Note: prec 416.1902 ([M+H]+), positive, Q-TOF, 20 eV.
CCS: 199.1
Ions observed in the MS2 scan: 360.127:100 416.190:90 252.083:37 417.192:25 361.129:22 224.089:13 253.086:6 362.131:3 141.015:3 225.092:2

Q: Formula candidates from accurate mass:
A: C15H29Cl2F2N7 (-0.1 ppm), C12H26FN7O8 (+0.6 ppm), C21H23F2N5O2 (+2.3 ppm), C13H27F6N5OS (-2.7 ppm), C18H33ClF2NO3P (-6.1 ppm); 104 CHNOPSFCl formulas within 10 ppm
Q: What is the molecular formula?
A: C21H23F2N5O2
Q: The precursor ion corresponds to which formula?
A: C21H24F2N5O2+
Q: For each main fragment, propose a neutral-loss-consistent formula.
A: 360.127 C17H16F2N5O2+, 252.083 C13H12F2NO2+, 224.089 C12H12F2NO+
Q: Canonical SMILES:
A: CC(C)(C)n1cc(C#N)c(NC(=O)C2CCN(C(=O)c3ccc(F)cc3F)CC2)n1
